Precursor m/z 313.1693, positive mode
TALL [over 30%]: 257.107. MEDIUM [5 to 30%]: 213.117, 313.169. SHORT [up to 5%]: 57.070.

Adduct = [M+H]+
Formula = C14H24N4O2S
Neutral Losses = C4H8 (butene) to 257.107; C5H8O2 (a Boc group, as isobutene + CO2) to 213.117
Smiles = CC(C)c1nnc(N2CCN(C(=O)OC(C)(C)C)CC2)s1
Instrument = Orbitrap ID-X
Collision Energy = 15% (normalized)
